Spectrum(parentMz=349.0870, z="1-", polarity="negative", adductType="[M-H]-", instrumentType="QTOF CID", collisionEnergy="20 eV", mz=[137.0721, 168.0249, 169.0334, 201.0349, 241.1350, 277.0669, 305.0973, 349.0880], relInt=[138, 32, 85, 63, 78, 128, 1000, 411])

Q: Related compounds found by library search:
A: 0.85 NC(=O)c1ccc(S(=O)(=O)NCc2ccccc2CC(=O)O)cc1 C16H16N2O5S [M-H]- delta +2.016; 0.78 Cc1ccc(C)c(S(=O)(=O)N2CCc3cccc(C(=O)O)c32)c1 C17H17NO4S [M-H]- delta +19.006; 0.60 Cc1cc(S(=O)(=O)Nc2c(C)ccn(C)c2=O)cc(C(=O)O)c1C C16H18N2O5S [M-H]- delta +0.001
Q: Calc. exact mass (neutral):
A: 350.0936
Q: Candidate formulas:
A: C16H18N2O5S (+1.8 ppm), C19H14F4O2 (+3.7 ppm), C11H19ClN6O3S (+4.3 ppm), C12H9F3N10 (-6.0 ppm); 113 CHNOPSFCl formulas within 10 ppm
Q: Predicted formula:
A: C16H18N2O5S
Q: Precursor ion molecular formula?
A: C16H17N2O5S-
Q: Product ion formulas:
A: 305.0973 C15H17N2O3S-; 277.0669 C13H13N2O3S-; 137.0721 C7H9N2O-
Q: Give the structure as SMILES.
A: CCn1cccc(NS(=O)(=O)c2cc(C)c(C)c(C(=O)O)c2)c1=O
